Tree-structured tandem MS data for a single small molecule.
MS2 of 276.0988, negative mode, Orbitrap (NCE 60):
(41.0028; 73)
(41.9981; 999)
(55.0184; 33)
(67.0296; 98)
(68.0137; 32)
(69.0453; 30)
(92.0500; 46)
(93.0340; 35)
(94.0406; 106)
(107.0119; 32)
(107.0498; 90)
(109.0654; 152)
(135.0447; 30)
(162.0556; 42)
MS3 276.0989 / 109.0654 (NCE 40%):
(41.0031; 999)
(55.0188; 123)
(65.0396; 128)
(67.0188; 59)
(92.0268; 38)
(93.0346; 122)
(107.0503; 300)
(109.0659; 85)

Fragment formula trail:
C13H14N3O4-, minus C6H5N3O3 gives C7H9O-
- Adduct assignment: [M-H]-
- Molecular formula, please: C13H15N3O4
- Elucidated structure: o1c(C)c(C)c(C(=O)Nc2cnn(CC(=O)O)c2)c1C
